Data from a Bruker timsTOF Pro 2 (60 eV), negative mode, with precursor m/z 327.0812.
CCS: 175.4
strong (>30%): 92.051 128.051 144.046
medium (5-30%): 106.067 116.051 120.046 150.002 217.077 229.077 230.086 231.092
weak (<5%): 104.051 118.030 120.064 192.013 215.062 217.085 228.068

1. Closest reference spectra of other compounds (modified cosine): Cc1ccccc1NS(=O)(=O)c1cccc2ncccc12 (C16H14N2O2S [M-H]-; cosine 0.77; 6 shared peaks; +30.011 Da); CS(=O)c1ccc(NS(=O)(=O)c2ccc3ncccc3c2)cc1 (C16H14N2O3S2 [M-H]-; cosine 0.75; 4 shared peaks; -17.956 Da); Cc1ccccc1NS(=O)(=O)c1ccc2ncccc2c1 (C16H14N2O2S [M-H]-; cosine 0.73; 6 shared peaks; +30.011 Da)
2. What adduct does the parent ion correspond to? [M-H]-
3. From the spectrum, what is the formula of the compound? C17H16N2O3S
4. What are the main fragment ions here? 150.002 C7H4NOS-, 128.051 C9H6N-, 120.046 C7H6NO-, 116.051 C8H6N-, 92.051 C6H6N-
5. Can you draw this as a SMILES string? COCc1ccccc1NS(=O)(=O)c1ccc2ncccc2c1
